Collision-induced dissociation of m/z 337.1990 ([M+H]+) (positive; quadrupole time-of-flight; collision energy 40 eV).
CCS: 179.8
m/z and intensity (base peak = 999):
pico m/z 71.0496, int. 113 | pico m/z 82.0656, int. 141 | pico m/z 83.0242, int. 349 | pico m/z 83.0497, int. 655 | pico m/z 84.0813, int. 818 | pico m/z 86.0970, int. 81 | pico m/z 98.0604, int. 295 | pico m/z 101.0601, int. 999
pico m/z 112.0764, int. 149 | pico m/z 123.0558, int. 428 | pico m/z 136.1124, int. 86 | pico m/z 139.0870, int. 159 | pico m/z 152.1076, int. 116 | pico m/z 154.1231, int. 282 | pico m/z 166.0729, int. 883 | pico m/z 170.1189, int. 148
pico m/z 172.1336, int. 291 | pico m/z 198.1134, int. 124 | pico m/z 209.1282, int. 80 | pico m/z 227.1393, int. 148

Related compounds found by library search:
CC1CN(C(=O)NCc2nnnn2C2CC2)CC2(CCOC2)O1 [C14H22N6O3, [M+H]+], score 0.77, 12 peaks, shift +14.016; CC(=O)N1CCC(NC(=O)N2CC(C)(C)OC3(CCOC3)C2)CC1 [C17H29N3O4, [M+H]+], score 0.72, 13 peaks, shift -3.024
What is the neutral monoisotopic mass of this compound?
336.1910
Chemical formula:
C15H24N6O3
Fragment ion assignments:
166.0729 C6H8N5O+, 123.0558 C6H7N2O+, 101.0601 C5H9O2+, 84.0813 C5H10N+, 83.0497 C5H7O+
Structure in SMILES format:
CC1(C)CN(C(=O)NCc2nnnn2C2CC2)CC2(CCOC2)O1
